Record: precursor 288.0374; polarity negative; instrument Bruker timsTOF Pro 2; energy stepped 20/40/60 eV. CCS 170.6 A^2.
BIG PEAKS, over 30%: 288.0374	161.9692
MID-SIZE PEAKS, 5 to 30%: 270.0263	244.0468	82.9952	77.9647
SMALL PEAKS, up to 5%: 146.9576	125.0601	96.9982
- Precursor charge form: [M-H]-
- What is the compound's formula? C11H15NO4S2
- Connectivity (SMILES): O=C(O)CC1CCC(NS(=O)(=O)c2cccs2)C1
- Which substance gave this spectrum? rac-2-[(1R,3S)-3-(thiophene-2-sulfonamido)cyclopentyl]acetic acid
